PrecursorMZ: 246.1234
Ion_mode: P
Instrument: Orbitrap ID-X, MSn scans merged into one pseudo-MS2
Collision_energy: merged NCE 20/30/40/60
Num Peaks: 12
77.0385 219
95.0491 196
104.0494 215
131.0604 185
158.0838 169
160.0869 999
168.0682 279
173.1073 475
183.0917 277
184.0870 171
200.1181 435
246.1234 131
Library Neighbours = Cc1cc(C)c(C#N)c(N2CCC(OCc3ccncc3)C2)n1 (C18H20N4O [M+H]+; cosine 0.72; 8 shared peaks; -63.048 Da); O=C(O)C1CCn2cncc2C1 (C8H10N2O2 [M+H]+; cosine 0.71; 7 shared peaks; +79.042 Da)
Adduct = [M+H]+
Formula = C13H15N3O2
Precursor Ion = C13H16N3O2+
Fragments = 200.1181 C12H14N3+; 184.0870 C11H10N3+; 183.0917 C12H11N2+; 168.0682 C11H8N2+; 160.0869 C9H10N3+; 158.0838 C10H10N2+; 131.0604 C8H7N2+
Groups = carboxylic acid, pyridine, pyrazole
Smiles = Cc1cc(C)nc2c1c(C1CC1)nn2CC(=O)O
